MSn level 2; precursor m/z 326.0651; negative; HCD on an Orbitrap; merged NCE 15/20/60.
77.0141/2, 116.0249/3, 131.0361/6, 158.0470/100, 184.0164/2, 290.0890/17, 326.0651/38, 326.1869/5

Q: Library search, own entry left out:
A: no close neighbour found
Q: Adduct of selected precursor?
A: [M+Cl]-
Q: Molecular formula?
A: C12H13N5O4
Q: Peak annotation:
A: 290.0890 C12H12N5O4-, 158.0470 C7H4N5-, 131.0361 C6H3N4-, 116.0249 C6H2N3-
Q: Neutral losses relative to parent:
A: ClH (hydrogen chloride) to 290.0890
Q: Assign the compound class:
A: Nucleosides, nucleotides, and analogues / Pyrrolopyrimidine nucleosides and nucleotides
Q: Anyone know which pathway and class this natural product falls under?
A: Carbohydrates / Nucleosides
Q: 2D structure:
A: N#Cc1cn(C2OC(CO)C(O)C2O)c2ncnc(N)c12
Q: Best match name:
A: Toyocamycin
Q: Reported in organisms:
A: Streptomyces diastatochromogenes, Streptomyces toyocaensis, Streptomyces sparsogenes, Streptomyces rimosus
